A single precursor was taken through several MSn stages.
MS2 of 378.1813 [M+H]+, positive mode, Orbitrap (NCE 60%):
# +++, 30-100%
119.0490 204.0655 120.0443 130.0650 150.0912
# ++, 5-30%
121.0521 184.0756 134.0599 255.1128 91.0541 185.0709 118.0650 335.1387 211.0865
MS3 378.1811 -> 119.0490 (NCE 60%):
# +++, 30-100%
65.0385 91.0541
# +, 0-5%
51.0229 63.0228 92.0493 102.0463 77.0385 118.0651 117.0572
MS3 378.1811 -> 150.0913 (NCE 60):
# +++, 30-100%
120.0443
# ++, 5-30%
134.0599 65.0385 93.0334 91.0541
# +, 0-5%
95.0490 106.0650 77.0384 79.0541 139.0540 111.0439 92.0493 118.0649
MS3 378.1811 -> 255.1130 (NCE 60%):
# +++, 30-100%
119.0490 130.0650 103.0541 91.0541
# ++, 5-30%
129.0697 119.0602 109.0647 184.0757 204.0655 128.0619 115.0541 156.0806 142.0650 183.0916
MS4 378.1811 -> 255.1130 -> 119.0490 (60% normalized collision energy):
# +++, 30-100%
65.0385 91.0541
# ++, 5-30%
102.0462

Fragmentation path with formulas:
C22H24N3O3+ -(C14H17N3O2)-> C8H7O+
C22H24N3O3+ -(C13H12N2O2)-> C9H12NO+
C22H24N3O3+ -(C7H9NO)-> C15H15N2O2+ -(C7H8N2O)-> C8H7O+
{"formula": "C22H23N3O3", "smiles": "COc1ccccc1N1CCN(C(=O)c2cc(-c3ccc(C)cc3)on2)CC1"}
